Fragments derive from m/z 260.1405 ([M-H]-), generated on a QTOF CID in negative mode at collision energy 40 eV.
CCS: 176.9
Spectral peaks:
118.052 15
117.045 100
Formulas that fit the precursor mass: C14H19N3O2 (+0.2 ppm), C7H19N9S (-2.4 ppm), C11H20FN3O3 (-4.2 ppm), C9H19F4N3O (+5.2 ppm), C12H18F3N3 (+9.6 ppm); 9 CHNOPSFCl formulas within 10 ppm. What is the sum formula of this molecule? C14H19N3O2. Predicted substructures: amide, alcohol, pyridine, imidazole. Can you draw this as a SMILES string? CC(C)CC(CO)NC(=O)c1cnc2ccccn12.
